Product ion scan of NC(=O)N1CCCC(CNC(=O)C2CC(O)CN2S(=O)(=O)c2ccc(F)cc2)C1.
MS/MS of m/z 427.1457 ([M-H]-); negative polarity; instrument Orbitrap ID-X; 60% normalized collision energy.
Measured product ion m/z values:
{"data": [[41.998, 52], [89.024, 27], [93.034, 39], [95.030, 604], [111.024, 32], [158.991, 999], [169.134, 40], [174.986, 54], [188.018, 70], [216.013, 62]]}
